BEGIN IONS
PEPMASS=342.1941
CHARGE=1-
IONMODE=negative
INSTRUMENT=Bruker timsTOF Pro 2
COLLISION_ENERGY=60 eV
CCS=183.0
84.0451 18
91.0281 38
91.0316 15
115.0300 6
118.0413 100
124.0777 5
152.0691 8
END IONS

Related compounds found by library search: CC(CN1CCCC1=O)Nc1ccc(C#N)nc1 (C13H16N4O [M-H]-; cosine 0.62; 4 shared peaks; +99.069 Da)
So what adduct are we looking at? [M-H]-
Monoisotopic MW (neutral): 343.2008
MolecularFormula: C18H25N5O2
Translate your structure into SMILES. n1nc(C(NC(=O)CCCNC(=O)C2CC2)C(C)C)n2ccccc12
Which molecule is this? 4-(cyclopropylformamido)-N-(2-methyl-1-{[1,2,4]triazolo[4,3-a]pyridin-3-yl}propyl)butanamide
